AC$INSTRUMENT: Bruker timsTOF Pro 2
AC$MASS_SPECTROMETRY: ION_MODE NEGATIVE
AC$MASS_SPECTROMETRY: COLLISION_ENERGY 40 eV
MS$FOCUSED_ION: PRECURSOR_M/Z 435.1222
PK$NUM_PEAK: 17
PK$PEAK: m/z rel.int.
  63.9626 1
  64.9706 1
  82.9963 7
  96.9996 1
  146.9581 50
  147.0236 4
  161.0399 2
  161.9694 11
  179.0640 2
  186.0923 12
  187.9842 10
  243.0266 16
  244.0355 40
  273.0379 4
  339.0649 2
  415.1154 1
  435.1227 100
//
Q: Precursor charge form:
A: [M-H]-
Q: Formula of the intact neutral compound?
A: C21H25FN2O3S2
Q: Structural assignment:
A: O=C(N1CCC(NS(=O)(=O)c2cccs2)CC1)C1(c2ccccc2F)CCCC1
